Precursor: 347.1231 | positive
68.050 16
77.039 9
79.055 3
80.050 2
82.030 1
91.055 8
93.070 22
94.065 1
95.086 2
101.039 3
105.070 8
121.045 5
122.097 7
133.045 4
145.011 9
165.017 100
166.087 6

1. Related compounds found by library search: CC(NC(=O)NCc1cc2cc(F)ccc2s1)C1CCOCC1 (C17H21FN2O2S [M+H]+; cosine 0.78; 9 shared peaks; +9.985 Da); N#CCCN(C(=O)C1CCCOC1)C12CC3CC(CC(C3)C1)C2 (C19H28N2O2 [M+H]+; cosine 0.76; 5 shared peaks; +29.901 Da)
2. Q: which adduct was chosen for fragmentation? [M+H]+
3. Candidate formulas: C11H19N6O5P (+1.1 ppm), C18H19FN2O2S (+2.0 ppm), C23H16F2O (-3.2 ppm), C13H14N8O4 (+5.8 ppm), C12H18N4O8 (+9.7 ppm); 91 CHNOPSFCl formulas within 10 ppm
4. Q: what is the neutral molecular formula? C18H19FN2O2S
5. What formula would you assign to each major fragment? 166.087 C9H12NO2+, 165.017 C9H6FS+, 145.011 C9H5S+, 122.097 C8H12N+, 105.070 C8H9+, 93.070 C7H9+, 91.055 C7H7+
6. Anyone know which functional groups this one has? alcohol; urea; benzene ring; pyrrolidine; thiophene; aryl fluoride
7. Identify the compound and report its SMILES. O=C(NCc1cc2cc(F)ccc2s1)N1CC2CC3CC2C1C3O
8. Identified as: N-[(5-fluoro-1-benzothiophen-2-yl)methyl]-2-hydroxy-4-azatricyclo[4.2.1.0,3,7]nonane-4-carboxamide
9. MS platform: Bruker timsTOF Pro 2
10. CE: 60 eV
11. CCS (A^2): 181.9
